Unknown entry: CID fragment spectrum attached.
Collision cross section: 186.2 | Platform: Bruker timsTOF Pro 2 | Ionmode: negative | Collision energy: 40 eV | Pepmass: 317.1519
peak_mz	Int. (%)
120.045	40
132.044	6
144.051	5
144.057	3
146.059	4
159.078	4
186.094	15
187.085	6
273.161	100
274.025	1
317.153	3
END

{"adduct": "[M-H]-", "formula": "C17H22N2O4", "smiles": "CC1CN(C(=O)c2cccc(C(=O)O)c2)CC1N1CCOCC1"}
